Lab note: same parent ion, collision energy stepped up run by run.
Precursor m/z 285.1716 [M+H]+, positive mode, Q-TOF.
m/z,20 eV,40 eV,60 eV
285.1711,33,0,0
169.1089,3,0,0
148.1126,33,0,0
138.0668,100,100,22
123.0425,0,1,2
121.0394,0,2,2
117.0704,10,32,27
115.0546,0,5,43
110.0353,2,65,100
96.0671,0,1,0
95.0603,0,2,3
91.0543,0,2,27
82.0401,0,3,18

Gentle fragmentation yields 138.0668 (C6H8N3O+) as the main ion, while stronger fragmentation makes 110.0353 (C4H4N3O+) the main ion.
{"formula": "C16H20N4O", "smiles": "CCn1cc(NC(=O)N(C)C2Cc3ccccc3C2)cn1"}
